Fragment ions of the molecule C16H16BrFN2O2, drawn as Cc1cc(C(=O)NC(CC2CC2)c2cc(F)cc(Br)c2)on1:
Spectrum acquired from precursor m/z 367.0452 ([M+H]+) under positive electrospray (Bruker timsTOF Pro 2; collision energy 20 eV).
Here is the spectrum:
DOMINANT (above 30% of base peak): 162.084 / 310.983 / 367.046 | INTERMEDIATE (5-30%): 110.024 / 127.051 / 161.077 / 241.003 | MINOR (below 5%): 82.030 / 147.061 / 153.067 / 167.082 / 186.955
